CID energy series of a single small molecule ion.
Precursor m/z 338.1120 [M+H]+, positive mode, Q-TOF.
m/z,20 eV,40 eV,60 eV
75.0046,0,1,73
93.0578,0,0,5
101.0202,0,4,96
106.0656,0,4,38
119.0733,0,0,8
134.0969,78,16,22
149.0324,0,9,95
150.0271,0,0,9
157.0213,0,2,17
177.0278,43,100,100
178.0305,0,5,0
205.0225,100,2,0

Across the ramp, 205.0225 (C7H4F3N2O2+) is the base peak at the low end and 177.0278 (C6H4F3N2O+) at the high end.
FRAGMENTS: 205.0225 C7H4F3N2O2+, 177.0278 C6H4F3N2O+, 157.0213 C6H3F2N2O+, 149.0324 C5H4F3N2+, 134.0969 C9H12N+, 106.0656 C7H8N+
FORMULA: C16H14F3N3O2
NAME: 2-[2-(2-methyl-2,3-dihydro-1H-indol-1-yl)-2-oxoethyl]-6-(trifluoromethyl)-2,3-dihydropyridazin-3-one
SMILES: CC1Cc2ccccc2N1C(=O)Cn1nc(C(F)(F)F)ccc1=O
